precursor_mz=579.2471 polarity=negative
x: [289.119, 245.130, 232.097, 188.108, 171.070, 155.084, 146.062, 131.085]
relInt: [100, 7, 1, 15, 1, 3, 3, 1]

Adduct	[2M-H]-
Formula	C15H18N2O4
Fragments	289.119 C15H17N2O4-; 245.130 C14H17N2O2-; 188.108 C12H14NO-
Name	4-({N-methyl-1-[1-(methylcarbamoyl)cyclopropyl]formamido}methyl)benzoic acid
Smiles	CNC(=O)C1(C(=O)N(C)Cc2ccc(C(=O)O)cc2)CC1
Instrument	Bruker timsTOF Pro 2
Collision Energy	40 eV
Ccs	237.6
